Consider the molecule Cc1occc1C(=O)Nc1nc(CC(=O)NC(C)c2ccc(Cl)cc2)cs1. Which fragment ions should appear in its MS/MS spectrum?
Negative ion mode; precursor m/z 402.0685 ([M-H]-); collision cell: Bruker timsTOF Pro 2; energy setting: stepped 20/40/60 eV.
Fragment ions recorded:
402.069 81
221.040 100
187.051 3
149.036 66
141.002 9
113.018 27
107.025 3
81.036 3
